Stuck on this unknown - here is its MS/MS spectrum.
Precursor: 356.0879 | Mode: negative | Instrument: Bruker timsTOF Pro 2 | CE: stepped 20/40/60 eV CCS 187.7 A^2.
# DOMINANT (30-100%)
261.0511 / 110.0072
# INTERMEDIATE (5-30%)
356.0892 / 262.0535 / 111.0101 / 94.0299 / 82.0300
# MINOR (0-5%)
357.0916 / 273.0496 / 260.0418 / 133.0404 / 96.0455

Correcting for [M-H]-, the parent compound comes out at 356.0879 + 1.0073 = 357.0952 Da.
101 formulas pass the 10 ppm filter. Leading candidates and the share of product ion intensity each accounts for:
C19H20NO2PS -0.2 ppm, 98%
C13H19F3NO5P -0.3 ppm, 98%
C18H16FN3O2S +1.3 ppm, 98%
C15H17F2N3O3S -1.9 ppm, 98%
C16H18F2NO4P +2.9 ppm, 98%
Explained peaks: C18H16FN3O2S ties C19H20NO2PS. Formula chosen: C18H16FN3O2S (+1.3 ppm, RDBE 12).
Interpretation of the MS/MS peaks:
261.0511 C13H10FN2OS-, loss of C5H5NO
110.0072 C5H4NS-, loss of C13H11FN2O2
94.0299 C5H4NO-, loss of C13H11FN2OS
82.0300 C4H4NO-, loss of C14H11FN2OS
Conclusion: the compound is Cc1cc(CSc2ncccc2C(=O)NCc2ccc(F)cc2)no1, formula C18H16FN3O2S.
